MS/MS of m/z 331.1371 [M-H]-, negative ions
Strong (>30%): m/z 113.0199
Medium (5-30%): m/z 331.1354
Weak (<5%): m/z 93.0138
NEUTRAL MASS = 332.1449
FORMULA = C17H18F2N4O
SMILES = O=C(Nc1cnc(N2CCCCCC2)nc1)c1cc(F)ccc1F
NAME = N-[2-(AZEPAN-1-YL)PYRIMIDIN-5-YL]-2,5-DIFLUOROBENZAMIDE
INSTRUMENT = Orbitrap ID-X
COLLISION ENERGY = NCE 30
